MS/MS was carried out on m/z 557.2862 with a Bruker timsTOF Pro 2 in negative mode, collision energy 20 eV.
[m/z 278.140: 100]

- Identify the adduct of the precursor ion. [2M-H]-
- What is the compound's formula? C15H21NO4
- Top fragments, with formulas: 278.140 C15H20NO4-
